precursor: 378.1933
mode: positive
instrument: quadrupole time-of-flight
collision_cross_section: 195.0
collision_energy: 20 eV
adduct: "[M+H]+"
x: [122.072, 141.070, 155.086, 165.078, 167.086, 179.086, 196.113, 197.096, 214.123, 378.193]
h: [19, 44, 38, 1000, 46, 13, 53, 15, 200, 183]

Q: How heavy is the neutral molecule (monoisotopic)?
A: 377.1852
Q: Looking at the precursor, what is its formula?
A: C21H24N5O2+
Q: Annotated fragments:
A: 214.123 C14H16NO+; 196.113 C14H14N+; 167.086 C13H11+; 165.078 C7H9N4O+; 155.086 C12H11+; 141.070 C11H9+
Q: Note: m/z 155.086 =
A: C12H11+
Q: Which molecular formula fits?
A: C21H23N5O2
Q: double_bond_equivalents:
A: 13
Q: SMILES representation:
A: O=C(NCc1nnc2n1CCC2)N1CC(OCc2cccc3ccccc23)C1
